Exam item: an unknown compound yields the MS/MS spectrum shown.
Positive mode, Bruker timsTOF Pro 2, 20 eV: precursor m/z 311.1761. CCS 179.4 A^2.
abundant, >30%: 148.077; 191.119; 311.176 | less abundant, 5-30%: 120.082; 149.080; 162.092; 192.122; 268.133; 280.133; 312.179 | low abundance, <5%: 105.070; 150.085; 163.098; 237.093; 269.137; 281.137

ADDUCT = [M+H]+
NEUTRAL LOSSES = CH5N (methylamine) to 280.133
FORMULA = C19H22N2O2
SMILES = CNC(=O)c1ccc(CN2CCOCC2c2ccccc2)cc1
